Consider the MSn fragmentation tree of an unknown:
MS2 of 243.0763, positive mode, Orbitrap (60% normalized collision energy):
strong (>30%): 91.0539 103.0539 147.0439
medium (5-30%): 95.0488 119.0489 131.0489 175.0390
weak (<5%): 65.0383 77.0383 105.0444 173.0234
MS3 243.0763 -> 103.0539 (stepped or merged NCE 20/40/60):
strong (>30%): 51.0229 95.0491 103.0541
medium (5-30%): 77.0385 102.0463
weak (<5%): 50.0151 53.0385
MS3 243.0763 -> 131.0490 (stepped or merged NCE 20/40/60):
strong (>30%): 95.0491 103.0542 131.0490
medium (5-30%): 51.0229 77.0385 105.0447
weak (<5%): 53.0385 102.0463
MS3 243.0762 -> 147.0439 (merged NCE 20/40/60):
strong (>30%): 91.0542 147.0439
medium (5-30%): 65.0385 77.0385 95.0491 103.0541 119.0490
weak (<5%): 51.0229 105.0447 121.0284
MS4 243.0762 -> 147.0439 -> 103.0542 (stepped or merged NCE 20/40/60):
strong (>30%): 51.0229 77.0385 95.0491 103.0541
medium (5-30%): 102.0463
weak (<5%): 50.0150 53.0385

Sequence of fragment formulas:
C13H11N2O3+ -(C5H4N2O3)-> C8H7+
C13H11N2O3+ -(C4H4N2O2)-> C9H7O+
C13H11N2O3+ -(C4H4N2O)-> C9H7O2+ -(CO2)-> C8H7+
Q: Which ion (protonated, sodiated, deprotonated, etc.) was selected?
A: [M+H]+
Q: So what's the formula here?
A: C13H10N2O3
Q: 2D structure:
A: c1ccnn1Cc1c(C(=O)O)oc2ccccc12
Q: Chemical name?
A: 3-(1H-pyrazol-1-ylmethyl)-1-benzofuran-2-carboxylic acid
